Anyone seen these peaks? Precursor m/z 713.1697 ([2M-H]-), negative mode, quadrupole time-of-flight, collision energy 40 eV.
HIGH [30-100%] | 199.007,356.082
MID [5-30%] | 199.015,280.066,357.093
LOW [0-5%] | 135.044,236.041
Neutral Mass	357.0882
Formula	C15H19NO7S
Fragments	280.066 C13H14NO4S-; 199.007 C8H7O4S-; 135.044 C8H7O2-
Rdbe	7
Groups	carboxylic acid, methoxy, sulfonamide, benzene ring, pyrrolidine
Name	1-(2,3-dihydro-1,4-benzodioxine-5-sulfonyl)-2-(methoxymethyl)pyrrolidine-2-carboxylic acid
Smiles	COCC1(C(=O)O)CCCN1S(=O)(=O)c1cccc2c1OCCO2
